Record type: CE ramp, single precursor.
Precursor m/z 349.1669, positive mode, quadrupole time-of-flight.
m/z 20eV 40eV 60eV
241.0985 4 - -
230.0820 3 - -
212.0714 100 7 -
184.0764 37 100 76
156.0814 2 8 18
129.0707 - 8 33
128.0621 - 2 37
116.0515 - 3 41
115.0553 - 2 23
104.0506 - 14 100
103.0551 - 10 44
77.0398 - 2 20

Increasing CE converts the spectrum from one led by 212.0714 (C13H10NO2+) to one led by 104.0506 (C7H6N+).
Fragmented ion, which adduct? [M+H]+. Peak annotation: 212.0714 C13H10NO2+, 184.0764 C12H10NO+, 156.0814 C11H10N+, 116.0515 C8H6N+, 104.0506 C7H6N+, 77.0398 C6H5+. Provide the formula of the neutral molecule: C20H20N4O2. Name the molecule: N-{2-[3-(but-3-yn-1-yl)-3H-diazirin-3-yl]ethyl}-5-cyclopropyl-2-phenyl-1,3-oxazole-4-carboxamide. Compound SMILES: C#CCCC1(CCNC(=O)c2nc(-c3ccccc3)oc2C2CC2)N=N1.
